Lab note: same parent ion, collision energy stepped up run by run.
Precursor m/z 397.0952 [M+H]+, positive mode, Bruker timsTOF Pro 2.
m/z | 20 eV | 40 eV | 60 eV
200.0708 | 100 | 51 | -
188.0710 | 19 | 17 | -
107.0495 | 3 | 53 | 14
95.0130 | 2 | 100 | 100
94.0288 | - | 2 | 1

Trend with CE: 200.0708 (C12H10NO2+) dominant early, 95.0130 (C5H3O2+) dominant late.
1. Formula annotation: C21H17ClN2O4
2. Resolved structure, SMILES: c1ccc(C(=O)Nc2ccc(CNC(=O)C3Cc4cc(Cl)ccc4O3)cc2)o1
